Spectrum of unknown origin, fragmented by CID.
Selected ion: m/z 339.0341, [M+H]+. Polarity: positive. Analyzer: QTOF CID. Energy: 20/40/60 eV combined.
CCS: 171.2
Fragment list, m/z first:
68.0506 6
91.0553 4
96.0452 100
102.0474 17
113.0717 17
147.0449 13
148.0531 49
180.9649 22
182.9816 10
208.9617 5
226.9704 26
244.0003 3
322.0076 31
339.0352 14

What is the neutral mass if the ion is [M+H]+? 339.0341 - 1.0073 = 338.0268 Da.
Elemental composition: C14H15BrN2O3, +0.6 ppm, RDBE 8.
Major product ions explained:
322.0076 C14H13BrNO3+, loss of ammonia (H3N)
226.9704 C9H8BrO2+, loss of C5H8N2O
180.9649 C8H6Br+, loss of C6H10N2O3
148.0531 C9H8O2+, loss of C5H8BrN2O
113.0717 C5H9N2O+, loss of C9H7BrO2
102.0474 C8H6+, loss of C6H10BrN2O3
96.0452 C5H6NO+, loss of C9H10BrNO2
Parts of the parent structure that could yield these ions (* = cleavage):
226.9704 *C(C)(C(=O)O)c1cccc(Br)c1
180.9649 *C(*)(C)c1cccc(Br)c1
148.0531 *c1cccc(C(*)(C)C(=O)O)c1
113.0717 *NCc1conc1C
Verdict: 2-(3-bromophenyl)-2-{[(3-methyl-1,2-oxazol-4-yl)methyl]amino}propanoic acid, formula C14H15BrN2O3, SMILES Cc1nocc1CNC(C)(C(=O)O)c1cccc(Br)c1.
